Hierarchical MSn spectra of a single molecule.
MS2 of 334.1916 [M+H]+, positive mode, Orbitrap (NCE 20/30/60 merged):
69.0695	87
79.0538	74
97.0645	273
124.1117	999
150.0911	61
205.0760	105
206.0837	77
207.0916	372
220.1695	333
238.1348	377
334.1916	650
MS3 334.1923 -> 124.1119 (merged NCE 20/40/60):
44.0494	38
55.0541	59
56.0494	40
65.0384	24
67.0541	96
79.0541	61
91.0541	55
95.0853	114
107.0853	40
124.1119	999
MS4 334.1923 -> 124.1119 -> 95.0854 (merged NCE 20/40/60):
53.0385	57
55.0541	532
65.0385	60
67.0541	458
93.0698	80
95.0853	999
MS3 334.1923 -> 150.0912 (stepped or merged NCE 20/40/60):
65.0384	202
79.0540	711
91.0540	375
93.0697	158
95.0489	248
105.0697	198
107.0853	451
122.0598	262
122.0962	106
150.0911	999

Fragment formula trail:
C18H25FN3O2+ -(C10H11FN2O2)-> C8H14N+ -(CH3N)-> C7H11+
C18H25FN3O2+ -(C9H13FN2O)-> C9H12NO+
- Composition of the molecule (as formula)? C18H24FN3O2
- Structure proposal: CC1(C)CC1C(=O)N1CC2CCCC2(COc2ncc(F)cn2)C1
